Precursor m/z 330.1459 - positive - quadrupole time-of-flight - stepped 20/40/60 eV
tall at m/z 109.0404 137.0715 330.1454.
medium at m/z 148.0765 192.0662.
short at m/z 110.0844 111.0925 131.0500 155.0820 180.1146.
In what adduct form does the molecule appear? [M+H]+. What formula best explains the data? C17H19N3O4. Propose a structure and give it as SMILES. CCn1cc(C(=O)N2CCOc3ccccc3C2C(=O)O)c(C)n1.
